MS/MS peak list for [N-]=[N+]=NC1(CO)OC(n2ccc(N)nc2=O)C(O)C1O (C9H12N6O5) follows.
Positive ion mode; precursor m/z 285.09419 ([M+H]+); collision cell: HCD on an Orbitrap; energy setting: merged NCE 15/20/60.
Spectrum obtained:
mass | Height | label
----- | ----- | -----
69.04451 | 0.06 | C3H5N2+
94.03979 | 0.02 | C4H4N3+
95.02379 | 0.15 | C4H3N2O+
112.05037 | 1.00 | C4H6N3O+
